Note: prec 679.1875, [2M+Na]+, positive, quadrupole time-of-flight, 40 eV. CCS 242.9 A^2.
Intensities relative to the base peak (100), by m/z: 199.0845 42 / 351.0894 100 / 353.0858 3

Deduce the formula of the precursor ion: C32H32N8NaO4S2+. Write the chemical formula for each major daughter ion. 199.0845 C10H12N2NaO+. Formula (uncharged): C16H16N4O2S. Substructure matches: amide, aniline nitrogen, benzene ring, thiophene. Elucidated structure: c1ccc(NCc2noc(-c3ccsc3)n2)c(N(C)C(C)=O)c1. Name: N-methyl-N-[2-({[5-(thiophen-3-yl)-1,2,4-oxadiazol-3-yl]methyl}amino)phenyl]acetamide.
